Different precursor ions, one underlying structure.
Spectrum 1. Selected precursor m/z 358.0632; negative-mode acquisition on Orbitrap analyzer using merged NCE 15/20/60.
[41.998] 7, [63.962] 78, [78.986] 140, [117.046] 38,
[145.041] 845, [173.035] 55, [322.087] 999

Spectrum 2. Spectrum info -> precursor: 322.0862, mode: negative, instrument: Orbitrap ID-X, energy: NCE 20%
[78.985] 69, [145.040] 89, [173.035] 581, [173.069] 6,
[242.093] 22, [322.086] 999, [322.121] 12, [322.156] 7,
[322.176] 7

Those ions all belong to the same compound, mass 323.0938 from 358.0632 as [M+Cl]-; 323.0935 from 322.0862 as [M-H]-.
What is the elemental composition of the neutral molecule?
C14H17N3O4S
Note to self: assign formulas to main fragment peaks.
from the [M+Cl]- precursor, 322.087 C14H16N3O4S-, 173.035 C9H5N2O2-, 145.041 C8H5N2O-, 78.986 CH3O2S-, 63.962 O2S-
Structure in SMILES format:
C1CN(C(=O)Cn2c(=O)[nH]c3ccccc32)CC1S(C)(=O)=O
